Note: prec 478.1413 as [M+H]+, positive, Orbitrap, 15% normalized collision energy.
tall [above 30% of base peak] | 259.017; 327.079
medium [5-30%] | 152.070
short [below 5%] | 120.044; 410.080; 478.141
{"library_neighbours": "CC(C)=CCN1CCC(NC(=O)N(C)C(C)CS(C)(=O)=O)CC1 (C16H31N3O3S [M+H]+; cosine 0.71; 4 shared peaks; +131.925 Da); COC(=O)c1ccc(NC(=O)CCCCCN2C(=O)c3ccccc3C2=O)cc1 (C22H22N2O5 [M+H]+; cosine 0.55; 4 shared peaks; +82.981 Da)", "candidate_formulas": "C17H28Cl2F3N5OS (-0.7 ppm), C25H23N3O5S (-3.8 ppm), C24H29FNO2PS2 (-4.4 ppm), C22H25Cl2F4N3 (-4.5 ppm); 171 CHNOPSFCl formulas within 5 ppm", "formula": "C25H23N3O5S", "precursor_ion": "C25H24N3O5S+", "fragments": "327.079 C17H15N2O3S+, 259.017 C12H7N2O3S+, 152.070 C8H10NO2+", "smiles": "c12nc(SCC(=O)Nc3ccccc3C(=O)OC)n(C3CCCC3)c(=O)c1oc1ccccc12"}
